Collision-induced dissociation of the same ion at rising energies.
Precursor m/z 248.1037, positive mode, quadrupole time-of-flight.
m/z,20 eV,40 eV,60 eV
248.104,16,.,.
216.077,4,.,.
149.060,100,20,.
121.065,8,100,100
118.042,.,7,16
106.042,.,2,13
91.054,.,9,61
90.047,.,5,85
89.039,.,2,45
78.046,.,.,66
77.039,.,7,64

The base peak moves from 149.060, C9H9O2+, at the lowest energy to 121.065, C8H9O+, at the highest.
- Adduct: [M+H]+
- Assign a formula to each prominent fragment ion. 149.060 C9H9O2+, 121.065 C8H9O+, 91.054 C7H7+, 90.047 C7H6+, 89.039 C7H5+, 78.046 C6H6+, 77.039 C6H5+
- MolecularFormula: C12H13N3O3
- Deduced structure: COC(=O)c1ccc(CNc2nnc(C)o2)cc1
